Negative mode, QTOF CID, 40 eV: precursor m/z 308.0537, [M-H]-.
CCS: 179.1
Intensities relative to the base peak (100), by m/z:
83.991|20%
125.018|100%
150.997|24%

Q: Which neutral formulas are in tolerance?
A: C13H15N3O2S2 (+1.3 ppm), C21H8FNO (+6.4 ppm), C8H15F3NO6P (+6.7 ppm), C9H12F5NO5 (-8.4 ppm); 66 CHNOPSFCl formulas within 10 ppm
Q: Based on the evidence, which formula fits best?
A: C13H15N3O2S2
Q: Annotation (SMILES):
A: Cc1ccc(CNC(=O)Nc2nc3c(s2)COCC3)s1
Q: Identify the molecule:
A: 3-[(5-methylthiophen-2-yl)methyl]-1-{4H,6H,7H-pyrano[4,3-d][1,3]thiazol-2-yl}urea
